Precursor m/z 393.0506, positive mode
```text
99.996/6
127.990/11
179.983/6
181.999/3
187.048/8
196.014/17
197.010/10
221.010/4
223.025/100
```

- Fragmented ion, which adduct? [M+H]+
- Which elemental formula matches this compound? C15H13Cl2F3N4O
- Elemental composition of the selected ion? C15H14Cl2F3N4O+
- Fragment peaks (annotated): 223.025 C8H7ClF3N2+, 197.010 C6H5ClF3N2+, 127.990 C5H3ClNO+
- Enter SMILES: O=C(c1cc(Cl)c[nH]1)N1CCN(c2ncc(C(F)(F)F)cc2Cl)CC1
- MS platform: Bruker timsTOF Pro 2
- CE: 60 eV
- Collision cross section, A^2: 181.2
